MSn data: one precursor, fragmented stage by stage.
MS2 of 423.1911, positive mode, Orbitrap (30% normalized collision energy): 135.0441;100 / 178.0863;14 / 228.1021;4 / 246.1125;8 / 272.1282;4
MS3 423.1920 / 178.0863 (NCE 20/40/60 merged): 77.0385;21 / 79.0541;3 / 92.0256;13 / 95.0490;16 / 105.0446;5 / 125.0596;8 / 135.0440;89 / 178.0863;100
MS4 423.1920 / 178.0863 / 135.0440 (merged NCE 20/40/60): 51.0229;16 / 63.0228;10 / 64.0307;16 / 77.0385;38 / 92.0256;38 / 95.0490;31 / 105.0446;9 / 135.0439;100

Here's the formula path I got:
C24H27N2O5+, minus C14H15NO3 gives C10H12NO2+, minus C2H5N gives C8H7O2+
Adduct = [M+H]+
Formula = C24H26N2O5
Smiles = COc1ccc(C(=O)N2CCn3cccc3C2c2cc(OC)c(OC)c(OC)c2)cc1
